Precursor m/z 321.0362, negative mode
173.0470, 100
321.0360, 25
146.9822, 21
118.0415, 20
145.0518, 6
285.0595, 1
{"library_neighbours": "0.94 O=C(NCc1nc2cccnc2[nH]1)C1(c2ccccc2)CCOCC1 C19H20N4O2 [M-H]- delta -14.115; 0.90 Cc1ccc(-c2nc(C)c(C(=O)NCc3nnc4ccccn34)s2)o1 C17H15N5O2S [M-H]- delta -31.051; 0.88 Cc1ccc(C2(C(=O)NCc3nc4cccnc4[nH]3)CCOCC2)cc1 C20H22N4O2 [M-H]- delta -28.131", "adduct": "[M-H]-", "formula": "C14H9ClF2N4O", "fragments": "173.0470 C8H5N4O-, 146.9822 C6H2ClF2-, 145.0518 C7H5N4-, 118.0415 C6H4N3-", "smiles": "O=C(NCc1nnc2ccccn12)c1cc(F)c(F)cc1Cl", "instrument": "Bruker timsTOF Pro 2", "collision_energy": "20 eV", "ccs": "166.8"}
